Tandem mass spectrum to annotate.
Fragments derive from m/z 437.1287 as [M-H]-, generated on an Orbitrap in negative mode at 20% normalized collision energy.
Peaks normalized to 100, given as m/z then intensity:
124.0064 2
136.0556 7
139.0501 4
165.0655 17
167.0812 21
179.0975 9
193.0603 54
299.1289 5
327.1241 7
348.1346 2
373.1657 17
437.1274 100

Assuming [M-H]-, subtracting the adduct gives 437.1287 + 1.0073 = 438.1360 Da for the neutral.
Elemental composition C19H23FN4O5S (-3.1 ppm, RDBE 10), picked from 129 formulas within 5 ppm.
Main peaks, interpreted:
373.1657 C19H22FN4O3-, loss of sulfur dioxide (O2S)
193.0603 C9H9N2O3-, loss of C10H13FN2O2S
167.0812 C8H11N2O2-, loss of C11H11FN2O3S
165.0655 C8H9N2O2-, loss of C11H13FN2O3S
139.0501 C6H7N2O2-, loss of C13H15FN2O3S
Candidate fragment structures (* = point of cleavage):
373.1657 *N=C(C)C(=CN(*)CC(=O)N1CCN(c2ccc(F)cc2)CC1)C(=O)OCC
Everything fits CCOC(=O)C1=CN(CC(=O)N2CCN(c3ccc(F)cc3)CC2)S(=O)(=O)N=C1C, a C19H23FN4O5S molecule.
